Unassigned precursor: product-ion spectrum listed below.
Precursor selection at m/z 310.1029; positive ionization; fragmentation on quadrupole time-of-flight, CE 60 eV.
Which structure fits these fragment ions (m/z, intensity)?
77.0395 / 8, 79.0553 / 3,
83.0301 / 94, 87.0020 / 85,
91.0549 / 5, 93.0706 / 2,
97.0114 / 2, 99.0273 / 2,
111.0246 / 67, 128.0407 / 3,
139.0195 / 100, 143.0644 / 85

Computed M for [M+H]+: 310.1029 - 1.0073 = 309.0956
Formula: C14H16FN3O2S, +2.9 ppm, RDBE 8 (one of 48 candidates at 10 ppm).
Formulas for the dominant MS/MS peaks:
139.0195 C7H4FO2+, loss of C7H13N3S
128.0407 C5H8N2S+, loss of C9H9FNO2
111.0246 C6H4FO+, loss of C8H13N3OS
87.0020 C2H3N2S+, loss of C12H14FNO2
83.0301 C5H4F+, loss of C9H13N3O2S
Likely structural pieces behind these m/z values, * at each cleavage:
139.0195 *C(=O)c1cc(F)ccc1O
111.0246 *c1cc(F)ccc1O
87.0020 *c1nnc(*)s1
Compound: CC(C)(C)c1nnc(CNC(=O)c2cc(F)ccc2O)s1; Formula: C14H16FN3O2S
